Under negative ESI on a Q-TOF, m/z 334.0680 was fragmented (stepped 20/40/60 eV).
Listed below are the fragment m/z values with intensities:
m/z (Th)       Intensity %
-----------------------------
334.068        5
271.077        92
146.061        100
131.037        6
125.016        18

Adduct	[M-H]-
Candidate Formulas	C17H18ClNO2S (+1.8 ppm), C8H19Cl2N5O5 (-3.1 ppm), C14H17Cl2F2N3 (-4.4 ppm); 90 CHNOPSFCl formulas within 10 ppm
Formula	C17H18ClNO2S
Precursor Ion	C17H17ClNO2S-
Fragments	271.077 C16H15O2S-; 146.061 C9H8NO-; 131.037 C8H5NO-; 125.016 C7H6Cl-
Smiles	Cc1c(CS(C)=O)cccc1NC(=O)Cc1cccc(Cl)c1
Name	2-(3-chlorophenyl)-N-[3-(methanesulfinylmethyl)-2-methylphenyl]acetamide
